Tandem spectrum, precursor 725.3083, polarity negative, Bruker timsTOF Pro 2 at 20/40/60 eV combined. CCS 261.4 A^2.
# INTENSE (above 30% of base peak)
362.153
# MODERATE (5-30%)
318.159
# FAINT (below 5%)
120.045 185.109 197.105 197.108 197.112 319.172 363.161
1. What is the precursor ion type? [2M-H]-
2. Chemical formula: C21H21N3O3
3. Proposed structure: O=C(O)c1ccc(C(=O)N2CCC(Cc3nc4ccccc4[nH]3)CC2)cc1
